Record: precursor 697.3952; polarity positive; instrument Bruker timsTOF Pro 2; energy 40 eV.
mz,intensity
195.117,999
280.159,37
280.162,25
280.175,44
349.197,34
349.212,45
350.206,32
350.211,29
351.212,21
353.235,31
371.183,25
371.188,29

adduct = [2M+H]+
formula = C21H24N4O
smiles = Cc1ccc(C(NC(=O)CCCn2cncn2)c2ccccc2)cc1C
